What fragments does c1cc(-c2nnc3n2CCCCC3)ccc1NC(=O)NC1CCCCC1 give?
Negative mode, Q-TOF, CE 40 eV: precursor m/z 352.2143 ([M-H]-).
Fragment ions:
Big peaks (>30%): 227.1309 [C13H15N4-] | Mid-size peaks (5-30%): 117.0462 [C7H5N2-], 199.1245 [C13H15N2-] | Small peaks (<5%): 131.0739
